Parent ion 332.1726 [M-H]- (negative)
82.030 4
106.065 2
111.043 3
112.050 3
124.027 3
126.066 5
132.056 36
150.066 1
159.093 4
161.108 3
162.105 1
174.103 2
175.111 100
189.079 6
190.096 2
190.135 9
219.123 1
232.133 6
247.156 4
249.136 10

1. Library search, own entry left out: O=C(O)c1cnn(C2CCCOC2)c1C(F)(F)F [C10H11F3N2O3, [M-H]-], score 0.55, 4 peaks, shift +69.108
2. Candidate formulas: C16H23N5O3 (-0.6 ppm), C8H25ClFN9O2 (-1.5 ppm), C15H28ClN3O3 (-6.1 ppm); 21 CHNOPSFCl formulas within 10 ppm
3. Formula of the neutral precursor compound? C16H23N5O3
4. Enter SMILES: Cc1nocc1C(=O)NC1CCCCC1Cc1nn(C)c(=O)n1C
5. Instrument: Bruker timsTOF Pro 2
6. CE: 40 eV
7. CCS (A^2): 182.2
